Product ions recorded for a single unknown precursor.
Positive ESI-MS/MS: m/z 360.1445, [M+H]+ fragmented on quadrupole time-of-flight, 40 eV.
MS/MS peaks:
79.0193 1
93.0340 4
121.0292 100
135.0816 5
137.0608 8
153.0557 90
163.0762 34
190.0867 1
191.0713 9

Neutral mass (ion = [M+H]+): 360.1445 - 1.0073 = 359.1372 Da.
Formula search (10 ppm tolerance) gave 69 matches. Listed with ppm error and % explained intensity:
C19H21NO6 +0.9 ppm, 100%
C12H21N7O4S -1.0 ppm, 100%
C16H22FNO7 -2.2 ppm, 100%
Parsimony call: C19H21NO6 (+0.9 ppm, RDBE 10) beats C12H21N7O4S, which covers the fragments equally but needs more heteroatom kinds.
Peak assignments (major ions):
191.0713 C11H11O3+, loss of C8H11NO3
163.0762 C10H11O2+, loss of C9H11NO4
153.0557 C8H9O3+, loss of C11H13NO3
137.0608 C8H9O2+, loss of C11H13NO4
121.0292 C7H5O2+, loss of C12H17NO4
Give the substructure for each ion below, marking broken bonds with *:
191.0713 *C(=O)C1COc2cc(OC)ccc2C1
163.0762 *C1COc2cc(OC)ccc2C1
153.0557 *Cc1cc(C(=O)OC)c(C)o1
Best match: COC(=O)c1cc(CNC(=O)C2COc3cc(OC)ccc3C2)oc1C [C19H21NO6]
